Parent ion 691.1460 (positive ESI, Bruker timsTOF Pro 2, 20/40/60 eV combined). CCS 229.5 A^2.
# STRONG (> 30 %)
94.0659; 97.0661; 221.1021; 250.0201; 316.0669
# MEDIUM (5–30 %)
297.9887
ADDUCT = [2M+H]+
NEUTRAL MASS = 345.0682
FORMULA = C14H16FNO6S
FRAGMENTS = 97.0661 C6H9O+
SMILES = O=C(O)COc1ccc(S(=O)(=O)NCC2=CCCOC2)cc1F
